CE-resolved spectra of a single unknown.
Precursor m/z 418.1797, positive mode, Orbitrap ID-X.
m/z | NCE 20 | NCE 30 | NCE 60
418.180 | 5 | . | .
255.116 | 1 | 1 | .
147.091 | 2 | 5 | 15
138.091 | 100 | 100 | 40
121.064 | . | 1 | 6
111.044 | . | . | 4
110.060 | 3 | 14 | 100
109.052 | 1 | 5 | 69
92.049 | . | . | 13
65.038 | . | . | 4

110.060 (C6H8NO+) becomes the base peak at high energy, while 138.091 (C8H12NO+) holds that role at low energy.
- Which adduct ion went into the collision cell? [M+H]+
- MS2 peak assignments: 147.091 C9H11N2+, 138.091 C8H12NO+, 110.060 C6H8NO+, 109.052 C6H7NO+, 92.049 C6H6N+
- What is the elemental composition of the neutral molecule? C21H27N3O4S
- Assigned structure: CCCS(=O)(=O)N1CCCc2cc(NC(=O)Nc3ccccc3OCC)ccc21
